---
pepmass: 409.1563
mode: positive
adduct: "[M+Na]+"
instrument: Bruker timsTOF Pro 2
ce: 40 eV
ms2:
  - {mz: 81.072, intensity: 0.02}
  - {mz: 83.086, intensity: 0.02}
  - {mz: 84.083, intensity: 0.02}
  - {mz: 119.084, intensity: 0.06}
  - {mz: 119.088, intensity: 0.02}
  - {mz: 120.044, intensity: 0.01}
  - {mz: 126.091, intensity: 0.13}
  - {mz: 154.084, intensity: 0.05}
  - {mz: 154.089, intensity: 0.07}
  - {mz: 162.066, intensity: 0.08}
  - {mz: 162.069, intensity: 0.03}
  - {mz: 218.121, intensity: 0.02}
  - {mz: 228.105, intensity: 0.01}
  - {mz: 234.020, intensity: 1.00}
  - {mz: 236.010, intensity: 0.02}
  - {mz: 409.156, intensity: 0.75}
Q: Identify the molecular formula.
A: C21H26N2O3S
Q: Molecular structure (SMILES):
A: Cc1ccc(C2CC(C)N(C(=O)NCc3ccccc3S(C)(=O)=O)C2)cc1
